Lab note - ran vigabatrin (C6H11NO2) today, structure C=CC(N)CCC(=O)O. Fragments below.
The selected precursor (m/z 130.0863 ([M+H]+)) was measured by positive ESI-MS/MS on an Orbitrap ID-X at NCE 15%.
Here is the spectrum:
- 43.0178 : 2
- 67.0541 : 6
- 71.0490 : 100
- 84.0806 : 7
- 95.0490 : 3
- 113.0596 : 50
- 130.0862 : 7
